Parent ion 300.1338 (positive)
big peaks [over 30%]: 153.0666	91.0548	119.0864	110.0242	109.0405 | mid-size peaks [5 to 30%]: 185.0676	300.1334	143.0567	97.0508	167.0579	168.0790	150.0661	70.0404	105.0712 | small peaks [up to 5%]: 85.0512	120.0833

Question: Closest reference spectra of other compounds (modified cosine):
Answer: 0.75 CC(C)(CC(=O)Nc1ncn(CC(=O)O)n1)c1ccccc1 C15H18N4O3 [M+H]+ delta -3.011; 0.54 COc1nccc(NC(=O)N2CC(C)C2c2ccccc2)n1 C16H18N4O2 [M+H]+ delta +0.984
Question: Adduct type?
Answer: [M+H]+
Question: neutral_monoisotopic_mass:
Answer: 299.1270
Question: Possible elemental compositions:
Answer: C16H17N3O3 (-1.6 ppm), C10H18N7O2P (+1.9 ppm), C11H26ClN3S2 (+2.9 ppm), C13H24ClF2NS (-7.0 ppm); 31 CHNOPSFCl formulas within 10 ppm
Question: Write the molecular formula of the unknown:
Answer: C16H17N3O3
Question: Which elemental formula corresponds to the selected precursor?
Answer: C16H18N3O3+
Question: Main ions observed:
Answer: 153.0666 C7H9N2O2+; 150.0661 C7H8N3O+; 110.0242 C5H4NO2+; 109.0405 C5H5N2O+; 91.0548 C7H7+
Question: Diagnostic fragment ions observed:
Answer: 91.0548 = benzyl/tropylium
Question: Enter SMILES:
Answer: Cc1ccccc1C1C(=O)NCCN1C(=O)c1ncoc1C
Question: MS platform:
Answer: Bruker timsTOF Pro 2
Question: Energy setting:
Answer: 20/40/60 eV combined
Question: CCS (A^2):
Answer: 247.9
